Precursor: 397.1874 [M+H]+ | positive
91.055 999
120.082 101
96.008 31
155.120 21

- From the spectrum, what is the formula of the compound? C21H24N4O4
- Formula, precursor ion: C21H25N4O4+
- Structure, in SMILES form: CN1CC2C(CCCN2C(=O)Cn2c(=O)ccn(Cc3ccccc3)c2=O)C1=O
- Instrument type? Bruker timsTOF Pro 2
- Energy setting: 60 eV
- Collision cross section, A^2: 195.6
